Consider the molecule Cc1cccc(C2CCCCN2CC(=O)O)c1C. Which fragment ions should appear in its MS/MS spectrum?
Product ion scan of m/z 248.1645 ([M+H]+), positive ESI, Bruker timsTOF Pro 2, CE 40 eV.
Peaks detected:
91.055	18	C7H7+
105.070	12	C8H9+
119.086	100	C9H11+
130.078	18	C10H10+
131.086	11	C10H11+
143.086	24	C11H11+
145.102	27	C11H13+
158.110	14	C12H14+
CCS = 157.2
